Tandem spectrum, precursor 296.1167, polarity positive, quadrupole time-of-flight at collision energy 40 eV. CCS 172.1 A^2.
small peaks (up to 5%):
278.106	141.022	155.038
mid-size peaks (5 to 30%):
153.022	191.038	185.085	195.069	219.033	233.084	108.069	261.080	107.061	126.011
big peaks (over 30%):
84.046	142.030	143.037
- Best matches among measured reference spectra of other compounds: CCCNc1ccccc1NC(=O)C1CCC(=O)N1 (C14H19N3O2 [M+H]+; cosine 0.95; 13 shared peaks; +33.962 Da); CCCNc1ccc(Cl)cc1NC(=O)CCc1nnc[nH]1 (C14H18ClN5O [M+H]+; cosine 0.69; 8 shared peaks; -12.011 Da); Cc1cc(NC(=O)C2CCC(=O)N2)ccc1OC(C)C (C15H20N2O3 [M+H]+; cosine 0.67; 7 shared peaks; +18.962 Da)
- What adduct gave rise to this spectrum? [M+H]+
- Molecular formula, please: C14H18ClN3O2
- Precursor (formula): C14H19ClN3O2+
- Which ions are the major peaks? 143.037 C6H8ClN2+; 142.030 C9H4NO+; 84.046 C4H6NO+
- Unsaturation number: 7
- Molecular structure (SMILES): CCCNc1ccc(Cl)cc1NC(=O)C1CCC(=O)N1
